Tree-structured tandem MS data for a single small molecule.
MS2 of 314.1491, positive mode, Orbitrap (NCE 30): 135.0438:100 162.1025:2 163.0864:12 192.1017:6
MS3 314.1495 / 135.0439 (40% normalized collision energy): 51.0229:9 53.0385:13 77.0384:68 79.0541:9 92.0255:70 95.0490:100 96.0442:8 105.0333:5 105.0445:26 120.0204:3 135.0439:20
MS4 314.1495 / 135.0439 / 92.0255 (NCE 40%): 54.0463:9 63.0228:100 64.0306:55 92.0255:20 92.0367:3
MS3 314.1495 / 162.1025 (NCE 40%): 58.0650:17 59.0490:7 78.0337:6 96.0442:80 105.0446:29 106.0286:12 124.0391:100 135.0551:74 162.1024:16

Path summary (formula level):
C17H20N3O3+, minus C9H13N3O gives C8H7O2+, minus C2H3O gives C6H4O+
C17H20N3O3+, minus C8H8O3 gives C9H12N3+
Adduct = [M+H]+
Formula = C17H19N3O3
Smiles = COc1ccccc1C(=O)NCCCNC(=O)c1ccccn1
